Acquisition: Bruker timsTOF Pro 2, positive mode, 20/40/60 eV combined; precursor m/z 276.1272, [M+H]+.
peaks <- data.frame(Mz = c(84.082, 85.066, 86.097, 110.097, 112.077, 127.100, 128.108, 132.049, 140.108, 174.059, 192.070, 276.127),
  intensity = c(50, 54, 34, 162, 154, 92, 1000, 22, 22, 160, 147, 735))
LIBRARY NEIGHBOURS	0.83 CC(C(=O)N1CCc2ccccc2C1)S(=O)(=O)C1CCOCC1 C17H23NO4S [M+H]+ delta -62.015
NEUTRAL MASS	275.1191
FORMULA	C12H21NO4S
SMILES	O=C(CS(=O)(=O)C1CCOCC1)N1CCCCC1
